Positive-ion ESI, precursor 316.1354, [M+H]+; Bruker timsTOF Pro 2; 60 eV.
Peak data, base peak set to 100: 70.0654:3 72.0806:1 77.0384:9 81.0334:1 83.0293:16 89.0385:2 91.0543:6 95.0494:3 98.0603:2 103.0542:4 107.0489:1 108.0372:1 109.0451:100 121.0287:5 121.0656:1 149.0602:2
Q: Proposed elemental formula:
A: C18H18FNO3
Q: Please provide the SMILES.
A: Fc1cccc(CC(=O)N(C)CC2COc3ccccc3O2)c1
Q: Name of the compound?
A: N-[(2,3-dihydro-1,4-benzodioxin-2-yl)methyl]-2-(3-fluorophenyl)-N-methylacetamide
